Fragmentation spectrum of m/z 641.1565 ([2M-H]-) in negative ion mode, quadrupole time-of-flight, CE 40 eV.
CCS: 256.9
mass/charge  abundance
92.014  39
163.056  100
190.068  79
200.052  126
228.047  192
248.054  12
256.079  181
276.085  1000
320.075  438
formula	C16H13F2NO4
rdbe	10
groups	carboxylic acid, amide, benzene ring, furan, aryl fluoride
smiles	O=C(O)c1coc(C(=O)NC2(c3ccc(F)cc3F)CCC2)c1
name	5-{[1-(2,4-difluorophenyl)cyclobutyl]carbamoyl}furan-3-carboxylic acid
